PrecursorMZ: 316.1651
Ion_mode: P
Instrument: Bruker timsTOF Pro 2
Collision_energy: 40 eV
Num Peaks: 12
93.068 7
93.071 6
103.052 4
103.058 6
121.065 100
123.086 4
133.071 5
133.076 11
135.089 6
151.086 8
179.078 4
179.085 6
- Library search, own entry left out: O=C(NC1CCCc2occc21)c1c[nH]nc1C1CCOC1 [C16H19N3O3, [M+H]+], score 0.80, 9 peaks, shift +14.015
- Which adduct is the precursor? [M+H]+
- Formula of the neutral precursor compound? C17H21N3O3
- Write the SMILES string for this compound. Cn1cc(C(=O)NC2CCCc3occc32)c(C2CCOC2)n1
- Substance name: 1-methyl-3-(oxolan-3-yl)-N-(4,5,6,7-tetrahydro-1-benzofuran-4-yl)-1H-pyrazole-4-carboxamide
